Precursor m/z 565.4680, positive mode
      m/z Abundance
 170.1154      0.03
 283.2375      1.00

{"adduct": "[2M+H]+", "neutral_mass": "282.2307", "formula": "C16H30N2O2", "fragments": "283.2375 C16H31N2O2+", "smiles": "CC(N)C1CCCN(C(=O)COC2CCCCC2C)C1", "instrument": "Bruker timsTOF Pro 2", "collision_energy": "20 eV", "ccs": "247.8"}
